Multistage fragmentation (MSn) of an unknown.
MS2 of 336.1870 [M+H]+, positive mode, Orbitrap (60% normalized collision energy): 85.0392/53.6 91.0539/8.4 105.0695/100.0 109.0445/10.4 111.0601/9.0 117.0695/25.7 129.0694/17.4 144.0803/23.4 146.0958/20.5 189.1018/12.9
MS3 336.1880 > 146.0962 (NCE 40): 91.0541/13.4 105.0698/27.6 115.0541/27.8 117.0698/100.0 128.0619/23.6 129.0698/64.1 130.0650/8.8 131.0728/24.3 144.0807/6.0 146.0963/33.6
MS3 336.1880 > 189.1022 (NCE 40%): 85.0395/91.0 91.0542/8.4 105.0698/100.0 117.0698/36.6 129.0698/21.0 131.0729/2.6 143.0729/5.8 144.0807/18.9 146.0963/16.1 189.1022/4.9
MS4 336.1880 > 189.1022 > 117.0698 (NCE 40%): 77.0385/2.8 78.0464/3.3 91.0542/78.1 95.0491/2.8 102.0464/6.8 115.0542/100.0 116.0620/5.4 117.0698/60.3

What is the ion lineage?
C18H24F2N3O+ -(C8H12F2N2O)-> C10H12N+
C18H24F2N3O+ -(C7H11F2N)-> C11H13N2O+ -(C2H4N2O)-> C9H9+
- Formula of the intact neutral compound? C18H23F2N3O
- 2D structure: O=C(NCC1Cc2ccccc2CN1)N1CCC2(CC1)CC2(F)F
